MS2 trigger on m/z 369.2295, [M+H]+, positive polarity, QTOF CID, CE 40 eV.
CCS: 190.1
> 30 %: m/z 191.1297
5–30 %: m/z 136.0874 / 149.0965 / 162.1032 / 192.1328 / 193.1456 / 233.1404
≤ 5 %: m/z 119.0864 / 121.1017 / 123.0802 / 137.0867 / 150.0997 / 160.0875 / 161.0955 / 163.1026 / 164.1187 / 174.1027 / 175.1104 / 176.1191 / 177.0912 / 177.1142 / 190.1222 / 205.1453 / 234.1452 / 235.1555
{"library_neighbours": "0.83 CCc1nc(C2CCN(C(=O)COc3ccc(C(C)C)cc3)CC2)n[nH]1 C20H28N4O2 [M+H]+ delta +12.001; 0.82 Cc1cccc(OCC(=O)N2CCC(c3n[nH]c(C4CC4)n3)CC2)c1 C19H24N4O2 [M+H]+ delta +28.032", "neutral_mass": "368.2212", "candidate_formulas": "C16H31F3N4S (+0.2 ppm), C21H28N4O2 (+2.7 ppm), C15H33FN4O3S (-9.6 ppm); 38 CHNOPSFCl formulas within 10 ppm", "formula": "C21H28N4O2", "fragments": "233.1404 C12H17N4O+, 205.1453 C11H17N4+, 193.1456 C10H17N4+, 191.1297 C10H15N4+, 162.1032 C9H12N3+, 149.0965 C10H13O+, 136.0874 C7H10N3+", "smiles": "O(CC(=O)N1CCCC(c2n[nH]c(C3CC3)n2)C1)c1c(C)cc(C)cc1C"}
